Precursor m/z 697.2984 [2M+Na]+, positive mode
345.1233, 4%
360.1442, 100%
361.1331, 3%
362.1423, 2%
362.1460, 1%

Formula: C18H19N5O2
Fragments: 360.1442 C18H19N5NaO2+
Instrument: Bruker timsTOF Pro 2
Collision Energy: 60 eV
Ccs: 278.4
